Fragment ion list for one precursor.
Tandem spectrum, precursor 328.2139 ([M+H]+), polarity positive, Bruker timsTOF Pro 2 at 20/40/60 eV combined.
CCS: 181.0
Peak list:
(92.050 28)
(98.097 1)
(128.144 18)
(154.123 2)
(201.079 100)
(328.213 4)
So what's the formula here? C18H25N5O
Compound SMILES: CCC1CCCN(C(=O)Nc2ccnn2Cc2ccccn2)CC1
What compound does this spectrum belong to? 4-ethyl-N-{1-[(pyridin-2-yl)methyl]-1H-pyrazol-5-yl}azepane-1-carboxamide
